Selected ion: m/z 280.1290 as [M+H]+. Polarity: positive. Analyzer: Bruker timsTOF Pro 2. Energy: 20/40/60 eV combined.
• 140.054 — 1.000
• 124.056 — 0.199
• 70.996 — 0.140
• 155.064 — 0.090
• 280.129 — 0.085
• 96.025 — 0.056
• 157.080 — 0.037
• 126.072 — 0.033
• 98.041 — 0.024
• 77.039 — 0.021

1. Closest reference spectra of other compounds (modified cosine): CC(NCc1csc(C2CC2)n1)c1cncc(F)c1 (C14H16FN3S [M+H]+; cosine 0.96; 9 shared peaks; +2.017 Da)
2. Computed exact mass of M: 279.1205
3. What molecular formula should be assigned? C14H18FN3S
4. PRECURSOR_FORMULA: C14H19FN3S+
5. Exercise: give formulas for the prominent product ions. 157.080 C7H13N2S+, 155.064 C7H11N2S+, 140.054 C7H10NS+, 124.056 C7H7FN+, 96.025 C5H3FN+
6. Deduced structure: CC(C)c1nc(CNC(C)c2cncc(F)c2)cs1
